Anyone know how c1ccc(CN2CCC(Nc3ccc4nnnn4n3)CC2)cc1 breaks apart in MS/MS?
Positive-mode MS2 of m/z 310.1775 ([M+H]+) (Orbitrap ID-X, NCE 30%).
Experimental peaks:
215.1296 3
174.1277 21
171.0805 3
146.0961 6
120.0805 7
91.0539 100
84.0803 3
82.0647 3
